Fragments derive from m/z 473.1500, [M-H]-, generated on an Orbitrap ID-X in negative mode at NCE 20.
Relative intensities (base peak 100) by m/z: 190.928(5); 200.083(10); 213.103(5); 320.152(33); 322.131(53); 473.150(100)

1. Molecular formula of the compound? C25H23ClN6O2
2. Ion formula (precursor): C25H22ClN6O2-
3. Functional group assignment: amide, benzene ring, indole, aryl chloride
4. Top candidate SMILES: O=C(CCCc1nnc2c(=O)n(-c3ccc(Cl)cc3)ccn12)NCCc1c[nH]c2ccccc12
5. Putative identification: 4-[7-(4-CHLOROPHENYL)-8-OXO-7H,8H-[1,2,4]TRIAZOLO[4,3-A]PYRAZIN-3-YL]-N-[2-(1H-INDOL-3-YL)ETHYL]BUTANAMIDE
